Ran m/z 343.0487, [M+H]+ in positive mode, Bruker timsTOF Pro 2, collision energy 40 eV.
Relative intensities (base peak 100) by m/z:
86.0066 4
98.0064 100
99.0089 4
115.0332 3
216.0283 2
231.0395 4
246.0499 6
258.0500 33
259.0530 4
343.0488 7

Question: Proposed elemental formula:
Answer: C16H11FN4S2
Question: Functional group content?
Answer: aniline nitrogen, benzene ring, thiophene, thiazole, pyrimidine, aryl fluoride
Question: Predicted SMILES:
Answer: Fc1ccc(-c2csc3ncnc(NCc4nccs4)c23)cc1
